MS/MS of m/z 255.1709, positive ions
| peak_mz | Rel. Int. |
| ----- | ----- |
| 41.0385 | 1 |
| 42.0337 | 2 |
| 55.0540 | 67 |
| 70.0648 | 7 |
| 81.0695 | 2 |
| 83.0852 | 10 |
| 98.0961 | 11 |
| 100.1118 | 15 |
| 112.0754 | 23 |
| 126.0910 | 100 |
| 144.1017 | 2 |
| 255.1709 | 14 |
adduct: [M+H]+
neutral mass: 254.1630
candidate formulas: C10H23FN2O4 (-2.2 ppm), C13H22N2O3 (+2.3 ppm), C11H24F2N2S (+3.1 ppm)
formula: C13H22N2O3
smiles: CC1CCCCN1C(=O)N(CCC(=O)O)C1CC1
instrument: Orbitrap ID-X
collision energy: merged NCE 15/20/60
